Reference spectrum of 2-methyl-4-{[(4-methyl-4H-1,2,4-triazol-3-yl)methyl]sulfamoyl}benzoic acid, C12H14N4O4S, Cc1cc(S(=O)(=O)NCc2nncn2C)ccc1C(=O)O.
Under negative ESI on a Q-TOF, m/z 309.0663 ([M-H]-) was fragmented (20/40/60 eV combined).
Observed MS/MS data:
LOW (<5%): 154.0090, 157.0186 [C4H5N4OS-], 90.0476 [C7H6-]
MID (5-30%): 309.0675 [C12H13N4O4S-], 155.0172 [C7H7O2S-], 175.0295 [C4H7N4O2S-]
HIGH (>30%): 265.0771 [C11H13N4O2S-]
